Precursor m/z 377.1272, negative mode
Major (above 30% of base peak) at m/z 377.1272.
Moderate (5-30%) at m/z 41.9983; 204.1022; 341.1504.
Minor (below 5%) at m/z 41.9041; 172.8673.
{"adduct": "[M+Cl]-", "neutral_mass": "342.1580", "formula": "C19H22N2O4", "fragments": "341.1504 C19H21N2O4-, 204.1022 C12H14NO2-, 41.9983 CNO-", "groups": "alcohol; urea; benzene ring", "smiles": "CC(O)(CCc1ccccc1)CNC(=O)Nc1ccc2c(c1)OCO2", "instrument": "Orbitrap ID-X, MSn scans merged into one pseudo-MS2", "collision_energy": "merged NCE 15/20/40/60"}
